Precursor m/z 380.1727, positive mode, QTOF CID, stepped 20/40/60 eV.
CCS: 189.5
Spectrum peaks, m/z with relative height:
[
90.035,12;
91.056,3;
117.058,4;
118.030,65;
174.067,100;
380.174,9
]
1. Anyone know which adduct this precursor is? [M+H]+
2. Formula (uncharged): C20H21N5O3
3. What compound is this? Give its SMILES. CCn1nnc2cc(C(=O)N3CC(C(=O)N(C)C)Oc4ccccc43)ccc21
